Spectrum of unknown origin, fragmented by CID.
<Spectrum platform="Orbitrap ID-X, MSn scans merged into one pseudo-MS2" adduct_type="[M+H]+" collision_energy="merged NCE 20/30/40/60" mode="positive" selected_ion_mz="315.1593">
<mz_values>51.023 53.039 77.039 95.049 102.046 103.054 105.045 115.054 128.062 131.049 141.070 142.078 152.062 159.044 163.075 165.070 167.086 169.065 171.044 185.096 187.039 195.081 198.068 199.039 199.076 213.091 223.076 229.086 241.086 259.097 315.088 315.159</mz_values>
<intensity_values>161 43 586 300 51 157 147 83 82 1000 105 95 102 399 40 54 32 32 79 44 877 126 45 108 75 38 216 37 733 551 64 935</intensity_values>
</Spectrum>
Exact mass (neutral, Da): 314.1518. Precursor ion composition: C19H23O4+. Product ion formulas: 241.086 C15H13O3+; 187.039 C11H7O3+; 131.049 C9H7O+. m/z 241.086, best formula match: C15H13O3+. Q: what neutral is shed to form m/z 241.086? C4H10O. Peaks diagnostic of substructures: 77.039 = phenyl. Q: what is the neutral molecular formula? C19H22O4. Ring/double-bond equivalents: 9. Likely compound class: Furanocoumarins. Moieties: alcohol; benzene ring; prenyl. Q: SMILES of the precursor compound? CC(C)=CCc1c2c(cc3ccc(=O)oc13)CC(C(C)(C)O)O2. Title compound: 2-(2-hydroxypropan-2-yl)-9-(3-methylbut-2-enyl)-2,3-dihydrofuro[3,2-g]chromen-7-one.
